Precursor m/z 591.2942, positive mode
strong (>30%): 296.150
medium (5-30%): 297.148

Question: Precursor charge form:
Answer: [2M+H]+
Question: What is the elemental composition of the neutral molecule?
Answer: C16H17N5O
Question: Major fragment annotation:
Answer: 296.150 C16H18N5O+
Question: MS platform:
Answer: Bruker timsTOF Pro 2
Question: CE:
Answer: 20 eV
Question: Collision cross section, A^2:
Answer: 230.4
